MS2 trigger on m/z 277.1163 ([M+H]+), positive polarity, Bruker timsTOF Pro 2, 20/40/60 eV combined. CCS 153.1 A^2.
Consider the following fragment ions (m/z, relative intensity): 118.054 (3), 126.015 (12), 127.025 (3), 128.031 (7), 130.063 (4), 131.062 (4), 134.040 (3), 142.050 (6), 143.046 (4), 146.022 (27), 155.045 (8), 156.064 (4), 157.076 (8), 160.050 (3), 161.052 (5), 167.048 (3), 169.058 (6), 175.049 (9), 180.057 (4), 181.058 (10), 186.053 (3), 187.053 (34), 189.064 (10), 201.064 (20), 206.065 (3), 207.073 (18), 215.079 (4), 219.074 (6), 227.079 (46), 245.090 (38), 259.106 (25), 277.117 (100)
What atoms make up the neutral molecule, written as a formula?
C12H15F3N2O2
Identify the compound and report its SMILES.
COC1CC(CO)N(c2cccc(C(F)(F)F)n2)C1
Substance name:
[(2S,4R)-4-methoxy-1-[6-(trifluoromethyl)pyridin-2-yl]pyrrolidin-2-yl]methanol
